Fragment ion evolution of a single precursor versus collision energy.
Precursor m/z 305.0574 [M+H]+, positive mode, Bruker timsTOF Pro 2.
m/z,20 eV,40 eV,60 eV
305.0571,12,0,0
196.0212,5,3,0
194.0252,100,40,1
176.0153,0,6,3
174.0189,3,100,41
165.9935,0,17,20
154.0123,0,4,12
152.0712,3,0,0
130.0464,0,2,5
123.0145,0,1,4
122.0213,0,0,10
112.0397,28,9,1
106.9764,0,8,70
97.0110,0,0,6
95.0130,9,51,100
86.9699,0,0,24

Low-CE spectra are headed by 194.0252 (C7H7F3NS+); high-CE spectra are headed by 95.0130 (C5H3O2+).
Which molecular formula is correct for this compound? C12H11F3N2O2S
Which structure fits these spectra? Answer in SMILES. CCC(NC(=O)c1ccco1)c1nc(C(F)(F)F)cs1
